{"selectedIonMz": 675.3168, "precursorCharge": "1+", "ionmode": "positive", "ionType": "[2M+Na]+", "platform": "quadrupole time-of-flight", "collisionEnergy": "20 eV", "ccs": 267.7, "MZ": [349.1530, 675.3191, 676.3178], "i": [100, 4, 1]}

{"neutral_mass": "326.1630", "formula": "C19H22N2O3", "fragments": "349.1530 C19H22N2NaO3+"}
